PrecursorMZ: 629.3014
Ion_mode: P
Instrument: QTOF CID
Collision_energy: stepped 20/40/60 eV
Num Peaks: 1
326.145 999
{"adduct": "[2M+Na]+", "formula": "C14H20F3N3O", "rdbe": "5"}
